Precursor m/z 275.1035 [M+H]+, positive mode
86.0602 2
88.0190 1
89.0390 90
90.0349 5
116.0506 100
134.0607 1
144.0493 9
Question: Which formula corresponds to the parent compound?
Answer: C14H14N2O4
Question: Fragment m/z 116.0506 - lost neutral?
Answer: C6H9NO4
Question: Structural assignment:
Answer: N#CCc1cccc(C(=O)N2CCOCC2C(=O)O)c1
Question: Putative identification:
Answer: 4-[3-(cyanomethyl)benzoyl]morpholine-3-carboxylic acid
Question: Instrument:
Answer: Bruker timsTOF Pro 2
Question: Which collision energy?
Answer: 60 eV
Question: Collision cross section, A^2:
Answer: 161.3
